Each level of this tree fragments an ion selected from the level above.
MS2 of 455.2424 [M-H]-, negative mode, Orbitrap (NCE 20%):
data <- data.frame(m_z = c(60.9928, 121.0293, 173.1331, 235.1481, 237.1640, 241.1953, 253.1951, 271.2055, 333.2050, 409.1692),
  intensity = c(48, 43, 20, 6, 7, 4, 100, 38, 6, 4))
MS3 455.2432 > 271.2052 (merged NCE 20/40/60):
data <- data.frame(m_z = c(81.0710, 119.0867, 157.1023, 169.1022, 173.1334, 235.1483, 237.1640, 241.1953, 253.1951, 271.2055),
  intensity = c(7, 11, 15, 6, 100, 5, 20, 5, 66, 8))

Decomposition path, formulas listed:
C27H35O6- -(C8H8O5)-> C19H27O-
formula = C27H36O6
class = Lipids and lipid-like molecules > Prenol lipids > Diterpenoids
np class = Terpenoids > Diterpenoids > Labdane diterpenoids
smiles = C=C1C(O)C(OC(=O)c2ccccc2)C2C(C)(C(=O)O)CCCC2(C)C1CCC(C)=CCO
reported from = Scoparia dulcis
